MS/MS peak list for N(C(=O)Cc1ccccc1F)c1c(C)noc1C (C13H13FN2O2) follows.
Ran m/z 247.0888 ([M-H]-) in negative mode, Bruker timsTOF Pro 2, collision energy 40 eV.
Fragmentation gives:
[
m/z = 135.0247 | intensity = 1.000
m/z = 109.0454 | intensity = 0.547
m/z = 138.0434 | intensity = 0.384
m/z = 144.0451 | intensity = 0.312
m/z = 116.0508 | intensity = 0.229
m/z = 123.0195 | intensity = 0.204
m/z = 115.0190 | intensity = 0.058
m/z = 158.0618 | intensity = 0.053
m/z = 95.0250 | intensity = 0.048
]
Ion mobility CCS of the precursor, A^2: 177.8
